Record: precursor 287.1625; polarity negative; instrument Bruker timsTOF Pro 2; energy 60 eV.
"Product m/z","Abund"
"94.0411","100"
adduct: [M-H]-
candidate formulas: C14H20N6O (-0.3 ppm), C13H24N2O5 (+4.4 ppm), C13H24F4O2 (-5.1 ppm), C8H22F2N6O3 (-8.2 ppm); 15 CHNOPSFCl formulas within 10 ppm
formula: C14H20N6O
fragments: 94.0411 C4H4N3-
smiles: CCc1nn(C)c(CC)c1CNC(=O)Nc1cccnn1
